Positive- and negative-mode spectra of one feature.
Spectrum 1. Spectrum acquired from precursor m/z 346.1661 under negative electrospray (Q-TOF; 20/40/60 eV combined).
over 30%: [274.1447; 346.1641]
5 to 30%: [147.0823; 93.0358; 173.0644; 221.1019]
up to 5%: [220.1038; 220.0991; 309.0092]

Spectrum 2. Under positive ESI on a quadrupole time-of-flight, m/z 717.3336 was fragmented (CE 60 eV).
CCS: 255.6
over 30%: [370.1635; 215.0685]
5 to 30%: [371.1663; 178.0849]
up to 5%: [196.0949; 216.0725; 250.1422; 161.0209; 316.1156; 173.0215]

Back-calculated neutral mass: 347.1734 from 346.1661 as [M-H]-; 347.1722 from 717.3336 as [2M+Na]+.
Q: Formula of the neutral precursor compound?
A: C19H25NO5
Q: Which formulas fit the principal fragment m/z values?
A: from the [M-H]- precursor, 274.1447 C16H20NO3-; 147.0823 C10H11O-; 93.0358 C6H5O-
Q: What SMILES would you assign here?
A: O=C(O)CCN(C(=O)c1ccccc1OCC1CC1)C1CCOCC1
